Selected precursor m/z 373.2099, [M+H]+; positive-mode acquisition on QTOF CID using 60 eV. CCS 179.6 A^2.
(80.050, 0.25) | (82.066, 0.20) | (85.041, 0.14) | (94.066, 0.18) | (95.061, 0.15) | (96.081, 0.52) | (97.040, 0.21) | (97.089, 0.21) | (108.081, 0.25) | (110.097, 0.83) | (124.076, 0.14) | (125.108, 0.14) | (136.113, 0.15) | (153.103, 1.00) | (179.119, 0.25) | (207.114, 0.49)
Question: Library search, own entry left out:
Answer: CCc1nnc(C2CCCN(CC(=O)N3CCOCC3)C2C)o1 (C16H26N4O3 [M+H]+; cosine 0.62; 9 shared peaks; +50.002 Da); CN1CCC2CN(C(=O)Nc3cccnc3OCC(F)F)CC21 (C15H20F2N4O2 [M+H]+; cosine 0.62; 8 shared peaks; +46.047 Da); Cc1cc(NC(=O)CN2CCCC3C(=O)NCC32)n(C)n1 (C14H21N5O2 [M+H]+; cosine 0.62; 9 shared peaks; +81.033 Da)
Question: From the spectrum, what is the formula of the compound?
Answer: C17H24N8O2
Question: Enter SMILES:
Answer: O=C(CCn1ccnn1)N1CC2CCCN(C(=O)CCn3ccnn3)C2C1
